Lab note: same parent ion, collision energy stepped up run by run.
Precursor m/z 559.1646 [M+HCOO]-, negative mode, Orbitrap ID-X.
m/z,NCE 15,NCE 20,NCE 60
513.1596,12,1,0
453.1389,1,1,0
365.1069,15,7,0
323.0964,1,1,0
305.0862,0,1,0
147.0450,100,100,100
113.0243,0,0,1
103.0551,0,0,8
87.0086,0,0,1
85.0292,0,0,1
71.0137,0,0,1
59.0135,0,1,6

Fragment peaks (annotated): 513.1596 C23H29O13-, 365.1069 C14H21O11-, 147.0450 C9H7O2-. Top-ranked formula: C23H30O13. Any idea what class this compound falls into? Cinnamic acids and derivatives / Cinnamic acid esters. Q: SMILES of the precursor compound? CC(=O)OCC1OC(OC2(CO)OC(CO)C(OC(=O)C=Cc3ccccc3)C2O)C(O)C(O)C1O.
